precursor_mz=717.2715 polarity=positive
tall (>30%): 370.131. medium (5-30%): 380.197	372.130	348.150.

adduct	[2M+Na]+
formula	C16H21N5O2S
precursor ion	C32H42N10NaO4S2+
instrument	Bruker timsTOF Pro 2
collision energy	20 eV
ccs	270.6
